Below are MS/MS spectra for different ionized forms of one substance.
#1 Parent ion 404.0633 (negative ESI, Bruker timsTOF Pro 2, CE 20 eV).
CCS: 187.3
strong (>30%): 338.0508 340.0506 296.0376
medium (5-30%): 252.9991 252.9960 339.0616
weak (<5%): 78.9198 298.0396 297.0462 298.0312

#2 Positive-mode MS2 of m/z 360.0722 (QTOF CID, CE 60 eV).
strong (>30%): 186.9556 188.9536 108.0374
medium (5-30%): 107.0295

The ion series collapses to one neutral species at 359.0651 from 404.0633 as [M+HCOO]-, 359.0649 from 360.0722 as [M+H]+.
formula: C14H19BrFN3O2
fragments: from the [M+HCOO]- precursor, 338.0508 C14H17BrN3O2-, 296.0376 C12H15BrN3O-, 78.9198 Br-
name: 2-{[(5-bromo-2-fluorophenyl)methyl](methyl)amino}-N-(2-acetamidoethyl)acetamide
smiles: CC(=O)NCCNC(=O)CN(C)Cc1cc(Br)ccc1F
